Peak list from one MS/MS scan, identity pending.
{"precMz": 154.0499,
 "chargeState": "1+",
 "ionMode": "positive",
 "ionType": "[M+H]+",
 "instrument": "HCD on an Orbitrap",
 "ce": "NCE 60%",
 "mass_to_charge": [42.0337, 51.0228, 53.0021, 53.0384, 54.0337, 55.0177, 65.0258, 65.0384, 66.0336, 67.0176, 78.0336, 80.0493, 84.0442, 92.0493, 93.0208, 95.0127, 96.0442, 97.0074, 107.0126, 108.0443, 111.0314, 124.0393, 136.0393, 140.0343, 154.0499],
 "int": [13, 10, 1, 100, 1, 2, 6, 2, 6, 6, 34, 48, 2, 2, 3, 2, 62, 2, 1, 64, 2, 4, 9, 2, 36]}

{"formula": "C7H7NO3", "groups": "carboxylic acid, pyridine", "smiles": "Cn1cccc(C(=O)O)c1=O"}
